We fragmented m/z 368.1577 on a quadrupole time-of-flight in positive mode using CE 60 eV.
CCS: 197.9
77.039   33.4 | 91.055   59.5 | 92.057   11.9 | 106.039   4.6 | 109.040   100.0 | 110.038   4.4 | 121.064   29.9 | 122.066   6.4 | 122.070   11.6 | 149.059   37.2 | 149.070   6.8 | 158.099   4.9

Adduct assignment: [M+Na]+
Molecular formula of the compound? C18H23N3O4
Fragmentation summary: 158.099 C11H12N+, 109.040 C5H5N2O+, 91.055 C7H7+, 77.039 C6H5+
For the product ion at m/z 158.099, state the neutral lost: C7H11N2NaO4
Motif-indicating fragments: 77.039 = phenyl
Suggested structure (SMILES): COc1cc(C(=O)N2CCOCC2c2noc(C(C)C)n2)ccc1C
